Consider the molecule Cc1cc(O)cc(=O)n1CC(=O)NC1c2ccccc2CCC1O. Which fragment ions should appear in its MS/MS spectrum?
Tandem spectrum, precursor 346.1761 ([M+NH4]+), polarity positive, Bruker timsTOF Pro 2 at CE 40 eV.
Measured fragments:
+++ [> 30 %]: m/z 79.0557	107.0493	140.0710
++ [5–30 %]: m/z 77.0398	91.0547	104.0497	108.0819	122.0614
+ [≤ 5 %]: m/z 85.0774	106.0664	109.0519	128.0524	189.1038	218.1159
CCS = 189.0
